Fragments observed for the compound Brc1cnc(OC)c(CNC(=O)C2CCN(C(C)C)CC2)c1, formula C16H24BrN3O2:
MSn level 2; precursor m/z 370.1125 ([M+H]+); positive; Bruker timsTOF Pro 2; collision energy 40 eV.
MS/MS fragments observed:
m/z:84.0817 int:19 ion:C5H10N+;
m/z:94.0658 int:11 ion:C6H8N+;
m/z:112.0762 int:33 ion:C6H10NO+;
m/z:124.1123 int:4 ion:C8H14N+;
m/z:126.1285 int:15 ion:C8H16N+;
m/z:154.1233 int:100 ion:C9H16NO+;
m/z:169.9609 int:10 ion:C6H5BrN+;
m/z:171.9763 int:3 ion:C6H7BrN+;
m/z:199.9712 int:14 ion:C7H7BrNO+;
m/z:370.1126 int:5 ion:C16H25BrN3O2+
